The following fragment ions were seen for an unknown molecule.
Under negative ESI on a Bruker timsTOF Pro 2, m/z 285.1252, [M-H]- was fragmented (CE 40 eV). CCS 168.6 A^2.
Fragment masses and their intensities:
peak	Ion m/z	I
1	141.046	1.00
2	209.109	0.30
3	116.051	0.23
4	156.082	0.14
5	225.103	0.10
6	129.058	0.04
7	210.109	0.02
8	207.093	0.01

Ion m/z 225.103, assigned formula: C14H13N2O-
Single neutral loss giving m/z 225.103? C2H4O2
Composition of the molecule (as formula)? C16H18N2O3
Rings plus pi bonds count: 9
Groups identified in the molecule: ester, amide, methoxy, benzene ring, indole
Deduced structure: c1cc2cccc(C(=O)NC3(C(=O)OC)CCCC3)c2[nH]1
